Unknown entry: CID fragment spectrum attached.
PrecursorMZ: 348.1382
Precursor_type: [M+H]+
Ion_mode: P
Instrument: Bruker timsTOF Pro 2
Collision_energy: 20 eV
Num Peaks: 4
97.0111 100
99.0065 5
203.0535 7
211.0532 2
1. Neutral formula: C17H21N3O3S
2. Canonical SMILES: CNC(=O)NC(=O)CN(C)Cc1ccc(OCc2cccs2)cc1
